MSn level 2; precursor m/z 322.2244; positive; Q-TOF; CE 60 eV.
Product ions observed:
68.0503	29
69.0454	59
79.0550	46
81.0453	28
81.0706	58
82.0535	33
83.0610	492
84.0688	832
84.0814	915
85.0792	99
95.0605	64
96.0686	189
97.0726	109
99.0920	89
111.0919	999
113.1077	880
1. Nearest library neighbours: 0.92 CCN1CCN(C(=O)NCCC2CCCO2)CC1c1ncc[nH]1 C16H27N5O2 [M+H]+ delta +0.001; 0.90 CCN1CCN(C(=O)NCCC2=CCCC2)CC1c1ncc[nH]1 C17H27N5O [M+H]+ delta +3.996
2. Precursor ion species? [M+H]+
3. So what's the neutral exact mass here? 321.2165
4. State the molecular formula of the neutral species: C16H27N5O2
5. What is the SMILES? CCN1CCN(C(=O)NCC2CCCCO2)CC1c1ncc[nH]1
